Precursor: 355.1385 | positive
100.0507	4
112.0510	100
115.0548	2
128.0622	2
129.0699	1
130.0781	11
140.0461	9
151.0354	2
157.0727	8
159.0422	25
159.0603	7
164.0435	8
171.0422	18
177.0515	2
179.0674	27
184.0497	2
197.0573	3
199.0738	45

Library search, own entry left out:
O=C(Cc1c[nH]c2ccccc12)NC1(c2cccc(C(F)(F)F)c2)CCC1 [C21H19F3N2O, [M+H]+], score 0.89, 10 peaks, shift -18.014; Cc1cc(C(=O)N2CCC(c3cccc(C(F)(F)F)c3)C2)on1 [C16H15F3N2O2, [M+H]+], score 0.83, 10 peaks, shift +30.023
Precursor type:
[M+H]+
Neutral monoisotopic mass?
354.1304
Which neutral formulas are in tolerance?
C16H17F3N4O2 (+2.4 ppm), C21H22O3S (+6.4 ppm), C15H19FN4O5 (-7.7 ppm); 81 CHNOPSFCl formulas within 10 ppm
What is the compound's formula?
C16H17F3N4O2
Key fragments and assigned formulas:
199.0738 C11H10F3+; 171.0422 C9H6F3+; 159.0603 C11H8F+; 159.0422 C8H6F3+; 157.0727 C5H9N4O2+; 140.0461 C5H6N3O2+; 112.0510 C4H6N3O+; 100.0507 C3H6N3O+
RDBE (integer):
9
Inferred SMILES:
Cn1cnn(CC(=O)NC2(c3cccc(C(F)(F)F)c3)CCC2)c1=O
Which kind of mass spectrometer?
Bruker timsTOF Pro 2
Collision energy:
40 eV
Collision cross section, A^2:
178.4
